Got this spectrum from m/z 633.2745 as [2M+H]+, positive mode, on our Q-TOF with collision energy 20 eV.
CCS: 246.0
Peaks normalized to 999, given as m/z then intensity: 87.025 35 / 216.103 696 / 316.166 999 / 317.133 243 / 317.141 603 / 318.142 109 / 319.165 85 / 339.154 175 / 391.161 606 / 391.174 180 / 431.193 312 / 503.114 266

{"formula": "C16H17FN4O2", "smiles": "Cc1cc(C(=O)N2CCN(c3ncccc3F)CC2)cc(O)n1"}
